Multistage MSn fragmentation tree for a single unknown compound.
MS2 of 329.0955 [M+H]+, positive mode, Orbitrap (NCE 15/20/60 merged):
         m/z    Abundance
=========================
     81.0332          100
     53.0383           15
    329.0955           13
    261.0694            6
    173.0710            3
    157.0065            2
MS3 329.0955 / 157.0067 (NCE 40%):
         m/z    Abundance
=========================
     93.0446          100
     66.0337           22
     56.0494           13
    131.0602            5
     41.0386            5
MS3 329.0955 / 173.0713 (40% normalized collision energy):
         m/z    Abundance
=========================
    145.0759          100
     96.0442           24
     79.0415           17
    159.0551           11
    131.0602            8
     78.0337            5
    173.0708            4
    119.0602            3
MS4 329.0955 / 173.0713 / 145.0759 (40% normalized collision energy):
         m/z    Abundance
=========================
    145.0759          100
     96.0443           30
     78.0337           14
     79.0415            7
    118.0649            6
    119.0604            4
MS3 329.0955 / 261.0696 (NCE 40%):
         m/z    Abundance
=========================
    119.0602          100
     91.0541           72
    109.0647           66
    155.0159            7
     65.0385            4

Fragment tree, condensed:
C17H17N2O3S+, minus C12H12O gives C5H5N2O2S+
C17H17N2O3S+, minus C7H8O2S gives C10H9N2O+, minus CO gives C9H9N2+
C17H17N2O3S+, minus C4H4O gives C13H13N2O2S+
1. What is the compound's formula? C17H16N2O3S
2. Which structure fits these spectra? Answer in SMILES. Cc1ccc(S(=O)(=O)N(Cc2ccco2)c2ccccn2)cc1
